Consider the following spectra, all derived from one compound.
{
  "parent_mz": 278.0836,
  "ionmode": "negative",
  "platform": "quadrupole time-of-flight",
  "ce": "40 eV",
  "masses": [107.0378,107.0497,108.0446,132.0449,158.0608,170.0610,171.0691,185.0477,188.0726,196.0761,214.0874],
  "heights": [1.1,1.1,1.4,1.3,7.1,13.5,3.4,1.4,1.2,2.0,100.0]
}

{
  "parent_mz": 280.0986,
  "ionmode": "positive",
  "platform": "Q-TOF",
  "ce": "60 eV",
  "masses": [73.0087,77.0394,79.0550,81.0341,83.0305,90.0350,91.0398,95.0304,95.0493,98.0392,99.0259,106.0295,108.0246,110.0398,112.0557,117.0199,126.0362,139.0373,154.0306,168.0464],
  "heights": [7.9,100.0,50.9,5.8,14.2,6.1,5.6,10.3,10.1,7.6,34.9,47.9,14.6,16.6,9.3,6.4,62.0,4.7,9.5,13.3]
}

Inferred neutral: 279.0909 from 278.0836 as [M-H]-; 279.0913 from 280.0986 as [M+H]+
Q: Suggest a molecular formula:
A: C14H14FNO4
Q: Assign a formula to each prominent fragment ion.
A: from the [M-H]- precursor, 214.0874 C13H12NO2-
Q: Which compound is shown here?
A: 3-fluoro-4-{7-oxabicyclo[2.2.1]heptane-2-amido}benzoic acid
Q: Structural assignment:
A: O=C(O)c1ccc(NC(=O)C2CC3CCC2O3)c(F)c1
